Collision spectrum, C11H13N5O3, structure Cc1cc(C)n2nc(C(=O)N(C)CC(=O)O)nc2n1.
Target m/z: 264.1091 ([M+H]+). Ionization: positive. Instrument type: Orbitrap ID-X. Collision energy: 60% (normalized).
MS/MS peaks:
30-100%	125.0708, 193.0719
5-30%	66.0338, 67.0290, 68.0242, 80.0494, 107.0603, 111.0552, 120.0555, 175.0615 [C8H7N4O+]
0-5%	42.0339 [C2H4N+], 44.0495 [C2H6N+], 93.0082, 93.0446, 106.0399, 133.0633
